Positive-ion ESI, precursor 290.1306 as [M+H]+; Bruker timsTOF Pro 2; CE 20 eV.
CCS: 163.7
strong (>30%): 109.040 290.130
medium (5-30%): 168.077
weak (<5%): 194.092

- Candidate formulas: C15H16FN3O2 (+2.3 ppm), C7H20FN5O4S (+4.6 ppm), C8H13F2N9O (+7.6 ppm); 25 CHNOPSFCl formulas within 10 ppm
- Molecular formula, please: C15H16FN3O2
- Label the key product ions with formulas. 194.092 C9H12N3O2+, 168.077 C7H10N3O2+, 109.040 C5H5N2O+
- Functional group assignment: amide; alcohol; benzene ring; pyrrolidine; pyrazole; aryl fluoride
- Canonical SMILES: Cn1cc(C(=O)N2CC(O)CC2c2ccc(F)cc2)cn1
